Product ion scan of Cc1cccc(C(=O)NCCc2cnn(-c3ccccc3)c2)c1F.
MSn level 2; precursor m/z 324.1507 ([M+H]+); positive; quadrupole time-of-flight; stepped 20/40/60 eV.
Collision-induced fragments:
77.0387;9
83.0293;7
104.0499;5
109.0451;27
137.0404;100
144.0808;4
171.0925;26
324.1513;44
